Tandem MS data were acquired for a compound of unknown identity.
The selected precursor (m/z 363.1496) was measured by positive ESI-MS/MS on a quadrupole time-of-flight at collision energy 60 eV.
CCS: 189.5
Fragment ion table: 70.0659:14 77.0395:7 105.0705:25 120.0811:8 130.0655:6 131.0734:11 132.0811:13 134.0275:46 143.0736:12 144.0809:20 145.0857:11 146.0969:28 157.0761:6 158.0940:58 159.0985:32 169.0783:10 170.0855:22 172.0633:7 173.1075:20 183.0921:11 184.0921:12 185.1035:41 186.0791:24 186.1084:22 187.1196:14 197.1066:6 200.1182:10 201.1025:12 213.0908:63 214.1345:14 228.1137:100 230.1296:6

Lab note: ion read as [M+H]+, so M = 363.1496 - 1.0073 = 362.1423 Da.
Considering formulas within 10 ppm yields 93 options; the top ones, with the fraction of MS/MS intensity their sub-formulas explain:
C12H17F3N8O2 -0.9 ppm, 98%
C17H19F5N2O +1.6 ppm, 86%
C15H16F2N8O +2.2 ppm, 90%
C13H21F2N6O2P -2.3 ppm, 85%
C17H22N4O3S +2.9 ppm, 100%
Fragments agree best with C17H22N4O3S, which has 9 rings plus double bonds and a +2.9 ppm error.
Given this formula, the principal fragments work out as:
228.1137 C13H14N3O+, loss of C4H9NO2S
214.1345 C13H16N3+, loss of C4H7NO3S
183.0921 C12H11N2+, loss of C5H12N2O3S
173.1075 C11H13N2+, loss of C6H10N2O3S
134.0275 C4H8NO2S+, loss of C13H15N3O
105.0705 C8H9+, loss of C9H14N4O3S
70.0659 C4H8N+, loss of C13H15N3O3S
Taken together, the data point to N-[1-(2,5-dimethylphenyl)-5-methyl-1H-pyrazol-4-yl]-2-(1,1-dioxo-1lambda6,2-thiazolidin-2-yl)acetamide (C17H22N4O3S; Cc1ccc(C)c(-n2ncc(NC(=O)CN3CCCS3(=O)=O)c2C)c1).
